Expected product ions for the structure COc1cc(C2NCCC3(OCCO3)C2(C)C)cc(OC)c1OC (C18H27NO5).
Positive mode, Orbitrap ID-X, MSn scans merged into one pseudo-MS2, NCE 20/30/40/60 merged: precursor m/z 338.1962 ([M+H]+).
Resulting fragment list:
strong (>30%): 89.0385 [C7H5+] 137.0596 [C8H9O2+] 148.0517 [C9H8O2+] 177.0783 [C10H11NO2+] 181.0859 [C10H13O3+]
medium (5-30%): 66.0463 [C5H6+] 77.0384 [C6H5+] 87.0438 [C4H7O2+] 90.0463 [C7H6+] 91.0541 [C7H7+] 94.0412 [C6H6O+] 162.0548 [C9H8NO2+] 208.0968 [C11H14NO3+]
